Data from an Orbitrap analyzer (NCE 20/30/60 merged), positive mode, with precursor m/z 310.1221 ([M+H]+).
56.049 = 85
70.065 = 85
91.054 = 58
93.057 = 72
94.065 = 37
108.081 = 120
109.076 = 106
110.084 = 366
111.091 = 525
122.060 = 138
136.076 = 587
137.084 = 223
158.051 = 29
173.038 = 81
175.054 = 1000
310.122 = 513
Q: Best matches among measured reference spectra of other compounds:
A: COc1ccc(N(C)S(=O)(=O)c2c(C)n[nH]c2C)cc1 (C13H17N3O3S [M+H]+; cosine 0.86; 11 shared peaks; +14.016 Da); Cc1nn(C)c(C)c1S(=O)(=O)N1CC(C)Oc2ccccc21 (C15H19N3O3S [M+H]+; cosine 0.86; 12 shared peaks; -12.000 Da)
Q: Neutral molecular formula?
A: C14H19N3O3S
Q: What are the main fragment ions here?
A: 175.054 C6H11N2O2S+, 137.084 C8H11NO+, 136.076 C8H10NO+, 122.060 C7H8NO+, 111.091 C6H11N2+, 110.084 C6H10N2+, 109.076 C6H9N2+, 108.081 C7H10N+
Q: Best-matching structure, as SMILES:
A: CCc1ccc(O)c(NS(=O)(=O)c2c(C)nn(C)c2C)c1
